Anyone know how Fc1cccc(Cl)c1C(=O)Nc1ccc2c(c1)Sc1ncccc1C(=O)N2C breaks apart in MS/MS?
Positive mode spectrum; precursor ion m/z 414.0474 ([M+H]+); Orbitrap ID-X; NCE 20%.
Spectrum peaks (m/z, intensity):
strong (>30%): 156.9848 [C7H3ClFO+] 414.0463 [C20H14ClFN3O2S+]
medium (5-30%): 257.0615 381.0666 [C20H13ClFN3O2+] 396.0360 [C20H12ClFN3OS+]
weak (<5%): 46.0038 225.0895
